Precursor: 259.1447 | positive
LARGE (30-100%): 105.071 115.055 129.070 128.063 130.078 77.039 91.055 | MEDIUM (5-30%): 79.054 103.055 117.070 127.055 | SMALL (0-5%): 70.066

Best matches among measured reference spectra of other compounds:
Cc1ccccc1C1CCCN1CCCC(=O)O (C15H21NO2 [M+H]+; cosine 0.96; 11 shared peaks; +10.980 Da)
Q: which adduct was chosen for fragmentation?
[M+H-NH3]+
Which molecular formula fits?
C15H21N3O2
Major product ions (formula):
130.078 C10H10+, 129.070 C10H9+, 128.063 C10H8+, 115.055 C9H7+, 105.071 C8H9+
What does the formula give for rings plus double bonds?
7
Proposed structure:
Cc1cccc(C2CCCN2C(=O)CCNC(N)=O)c1
Any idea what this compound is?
{3-[2-(3-methylphenyl)pyrrolidin-1-yl]-3-oxopropyl}urea
MS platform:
Bruker timsTOF Pro 2
CE:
60 eV
Collision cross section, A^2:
160.3
